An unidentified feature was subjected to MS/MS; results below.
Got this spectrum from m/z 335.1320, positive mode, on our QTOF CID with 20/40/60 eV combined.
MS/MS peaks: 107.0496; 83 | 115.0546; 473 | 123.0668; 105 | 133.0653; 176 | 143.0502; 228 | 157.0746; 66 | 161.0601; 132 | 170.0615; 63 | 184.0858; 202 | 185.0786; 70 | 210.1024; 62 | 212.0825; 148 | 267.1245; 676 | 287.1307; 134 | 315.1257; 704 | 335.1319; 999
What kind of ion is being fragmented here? [M+H]+
Molecular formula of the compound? C16H16F2N4O2
Give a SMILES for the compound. O=C(C1CC1c1ccc(OC(F)F)cc1)N1CCn2ncnc2C1
